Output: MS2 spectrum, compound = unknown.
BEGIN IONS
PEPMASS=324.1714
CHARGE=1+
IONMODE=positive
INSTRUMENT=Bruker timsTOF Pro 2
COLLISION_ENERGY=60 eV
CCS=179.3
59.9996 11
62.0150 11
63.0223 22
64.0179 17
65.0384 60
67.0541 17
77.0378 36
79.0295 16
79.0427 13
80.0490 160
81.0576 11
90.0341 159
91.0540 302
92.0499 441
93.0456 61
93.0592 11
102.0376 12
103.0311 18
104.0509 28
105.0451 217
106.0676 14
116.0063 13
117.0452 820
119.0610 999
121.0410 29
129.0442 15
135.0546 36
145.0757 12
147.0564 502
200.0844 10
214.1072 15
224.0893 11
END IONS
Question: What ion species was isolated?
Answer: [M+H]+
Question: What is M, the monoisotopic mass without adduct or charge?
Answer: 323.1634
Question: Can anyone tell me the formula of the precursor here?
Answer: C19H22N3O2+
Question: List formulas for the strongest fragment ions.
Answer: 147.0564 C8H7N2O+, 119.0610 C7H7N2+, 117.0452 C7H5N2+, 105.0451 C6H5N2+, 93.0456 C5H5N2+, 92.0499 C6H6N+, 90.0341 C6H4N+, 80.0490 C5H6N+
Question: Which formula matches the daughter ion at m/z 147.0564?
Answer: C8H7N2O+
Question: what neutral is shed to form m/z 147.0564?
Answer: C11H15NO
Question: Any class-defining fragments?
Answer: 77.0378 = phenyl
Question: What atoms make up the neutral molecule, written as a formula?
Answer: C19H21N3O2
Question: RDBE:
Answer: 11
Question: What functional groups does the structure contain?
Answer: amide, nitrile, benzene ring, pyridine
Question: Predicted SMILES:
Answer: Cc1ccn(CC(=O)NCC(C)(C)c2ccccc2)c(=O)c1C#N
Question: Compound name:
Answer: 2-(3-cyano-4-methyl-2-oxo-1,2-dihydropyridin-1-yl)-N-(2-methyl-2-phenylpropyl)acetamide
